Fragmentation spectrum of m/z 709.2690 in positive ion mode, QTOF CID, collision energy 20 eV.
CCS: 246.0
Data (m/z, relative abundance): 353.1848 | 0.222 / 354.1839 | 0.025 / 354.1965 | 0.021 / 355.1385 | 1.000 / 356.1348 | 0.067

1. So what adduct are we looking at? [2M+H]+
2. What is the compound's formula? C16H17F3N4O2
